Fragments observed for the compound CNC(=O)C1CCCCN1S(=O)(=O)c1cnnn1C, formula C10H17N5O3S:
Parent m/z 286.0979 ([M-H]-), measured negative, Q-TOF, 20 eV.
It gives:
97.0522:10
111.0674:40
126.0558:7
141.1030:38
146.0027:22
165.1142:8
222.1361:100
286.0979:10
CCS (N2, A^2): 159.6
